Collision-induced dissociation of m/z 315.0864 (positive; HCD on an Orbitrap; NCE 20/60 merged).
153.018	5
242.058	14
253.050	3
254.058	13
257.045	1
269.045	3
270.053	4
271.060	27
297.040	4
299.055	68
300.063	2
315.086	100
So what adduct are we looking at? [M+H]+
Molecular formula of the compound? C17H14O6
Determine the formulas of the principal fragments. 299.055 C16H11O6+, 271.060 C15H11O5+, 270.053 C15H10O5+, 254.058 C15H10O4+, 253.050 C15H9O4+, 242.058 C14H10O4+, 153.018 C7H5O4+
Structurally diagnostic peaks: 153.018 = flavonoid A-ring RDA ion (1,3A+)
NPClassifier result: Shikimates and Phenylpropanoids; Flavonoids
Compound: 4'-METHYLCHRYSOERIOL
Give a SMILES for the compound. COc1ccc(-c2cc(=O)c3c(O)cc(O)cc3o2)cc1OC
Which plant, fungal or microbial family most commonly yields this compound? Asteraceae
